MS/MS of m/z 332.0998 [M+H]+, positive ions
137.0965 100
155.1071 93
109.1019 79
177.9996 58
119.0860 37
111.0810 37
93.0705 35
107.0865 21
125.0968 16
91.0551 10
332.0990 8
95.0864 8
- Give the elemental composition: C14H21NO4S2
- For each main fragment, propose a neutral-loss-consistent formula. 155.1071 C9H15O2+, 137.0965 C9H13O+, 109.1019 C8H13+
- Translate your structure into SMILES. CS(=O)(=O)c1ccsc1NC(=O)CCCC1CCOCC1
- Which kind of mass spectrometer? Bruker timsTOF Pro 2
- Energy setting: 20 eV
- CCS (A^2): 170.6
